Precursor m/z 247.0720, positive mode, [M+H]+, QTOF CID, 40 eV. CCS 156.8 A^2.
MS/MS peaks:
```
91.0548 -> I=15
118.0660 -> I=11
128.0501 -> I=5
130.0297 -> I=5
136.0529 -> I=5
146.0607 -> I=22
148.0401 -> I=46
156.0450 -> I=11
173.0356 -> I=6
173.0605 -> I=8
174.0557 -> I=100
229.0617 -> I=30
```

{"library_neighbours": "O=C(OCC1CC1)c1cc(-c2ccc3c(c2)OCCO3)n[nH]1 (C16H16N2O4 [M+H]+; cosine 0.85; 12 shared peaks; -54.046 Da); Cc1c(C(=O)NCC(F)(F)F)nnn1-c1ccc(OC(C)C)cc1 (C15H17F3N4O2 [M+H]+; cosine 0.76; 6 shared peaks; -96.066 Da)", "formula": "C12H10N2O4", "smiles": "O=C(O)c1cc(-c2ccc3c(c2)OCCO3)[nH]n1"}
